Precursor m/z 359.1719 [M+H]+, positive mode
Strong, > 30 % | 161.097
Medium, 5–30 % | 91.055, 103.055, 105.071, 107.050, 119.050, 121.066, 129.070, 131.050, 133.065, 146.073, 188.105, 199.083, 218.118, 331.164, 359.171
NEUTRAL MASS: 358.1641
FORMULA: C18H22N4O4
PRECURSOR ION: C18H23N4O4+
FRAGMENTS: 199.083 C7H11N4O3+; 161.097 C11H13O+; 121.066 C8H9O+; 105.071 C8H9+; 91.055 C7H7+
GROUPS: amide, alcohol, methoxy, benzene ring
SMILES: COc1ccccc1C1(CNC(=O)c2cn(C3COCC3O)nn2)CC1
INSTRUMENT: Bruker timsTOF Pro 2
COLLISION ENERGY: 20/40/60 eV combined
CCS: 187.8
